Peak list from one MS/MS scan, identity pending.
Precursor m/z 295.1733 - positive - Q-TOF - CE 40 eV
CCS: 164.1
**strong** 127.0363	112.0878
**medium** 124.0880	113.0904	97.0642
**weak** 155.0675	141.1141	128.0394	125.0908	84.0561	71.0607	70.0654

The [M+H]+ assignment implies a neutral mass of 295.1733 - 1.0073 = 294.1660 Da.
Taking C15H20F2N4 from the 16 candidates at 10 ppm (+1.4 ppm error, RDBE 7).
Taking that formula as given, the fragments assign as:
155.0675 C9H9F2+, loss of C6H12N4
127.0363 C7H5F2+, loss of C8H16N4
124.0880 C6H10N3+, loss of C9H11F2N
112.0878 C5H10N3+, loss of C10H11F2N
97.0642 C4H7N3+, loss of C11H14F2N
70.0654 C4H8N+, loss of C11H13F2N3
Bond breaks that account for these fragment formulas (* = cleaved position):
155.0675 *C(CC)c1cc(F)ccc1F
127.0363 *C(*)c1cc(F)ccc1F
124.0880 *Cc1nnc(CC)n1C
112.0878 *c1nnc(CC)n1C
Compound: [1-(2,5-difluorophenyl)propyl][(5-ethyl-4-methyl-4H-1,2,4-triazol-3-yl)methyl]amine. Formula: C15H20F2N4. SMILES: CCc1nnc(CNC(CC)c2cc(F)ccc2F)n1C.
